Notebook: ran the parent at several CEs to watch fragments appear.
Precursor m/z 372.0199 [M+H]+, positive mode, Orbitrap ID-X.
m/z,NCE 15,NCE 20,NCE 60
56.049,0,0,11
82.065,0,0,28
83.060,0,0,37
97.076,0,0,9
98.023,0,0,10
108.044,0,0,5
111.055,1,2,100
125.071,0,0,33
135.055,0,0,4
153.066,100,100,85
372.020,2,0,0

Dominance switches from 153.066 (C7H9N2O2+) to 111.055 (C5H7N2O+) across the collision energy range.
fragments	153.066 C7H9N2O2+, 125.071 C6H9N2O+, 111.055 C5H7N2O+, 83.060 C4H7N2+, 82.065 C5H8N+, 56.049 C3H6N+
formula	C13H14IN3O2
smiles	c1(I)ccc(NC(=O)CC2CC(C)=NNC2=O)cc1
